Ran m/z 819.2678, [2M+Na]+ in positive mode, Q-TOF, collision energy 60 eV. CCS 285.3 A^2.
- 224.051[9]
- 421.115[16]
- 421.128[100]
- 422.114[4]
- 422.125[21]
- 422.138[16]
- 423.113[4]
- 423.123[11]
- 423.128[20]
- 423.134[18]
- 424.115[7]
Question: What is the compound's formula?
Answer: C22H23ClN2O3
Question: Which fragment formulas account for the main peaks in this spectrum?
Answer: 421.128 C22H23ClN2NaO3+
Question: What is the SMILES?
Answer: O=C(c1ccc(Oc2cccc(Cl)c2)cc1)N1CCC(N2CCCC2=O)CC1
